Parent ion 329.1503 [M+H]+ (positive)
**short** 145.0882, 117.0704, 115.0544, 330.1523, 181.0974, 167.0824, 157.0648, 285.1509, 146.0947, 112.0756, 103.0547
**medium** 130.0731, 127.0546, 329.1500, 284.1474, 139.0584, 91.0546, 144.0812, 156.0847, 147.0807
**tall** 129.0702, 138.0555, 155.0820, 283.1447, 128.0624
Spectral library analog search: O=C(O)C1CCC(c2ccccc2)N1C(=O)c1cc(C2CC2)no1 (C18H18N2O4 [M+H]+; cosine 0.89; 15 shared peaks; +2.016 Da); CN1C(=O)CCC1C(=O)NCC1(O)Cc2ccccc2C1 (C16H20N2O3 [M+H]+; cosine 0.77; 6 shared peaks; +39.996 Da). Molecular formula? C18H20N2O4. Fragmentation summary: 283.1447 C17H19N2O2+, 155.0820 C7H11N2O2+, 138.0555 C7H8NO2+, 129.0702 C10H9+, 128.0624 C10H8+. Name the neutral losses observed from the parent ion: CH2O2 (formic acid (or H2O + CO)) to 283.1447. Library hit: (5S)-5-phenyl-1-[5-(propan-2-yl)-1,2-oxazole-3-carbonyl]pyrrolidine-2-carboxylic acid. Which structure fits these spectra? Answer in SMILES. CC(C)c1cc(C(=O)N2C(C(=O)O)CCC2c2ccccc2)no1. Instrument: Bruker timsTOF Pro 2. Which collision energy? stepped 20/40/60 eV. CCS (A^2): 174.6.
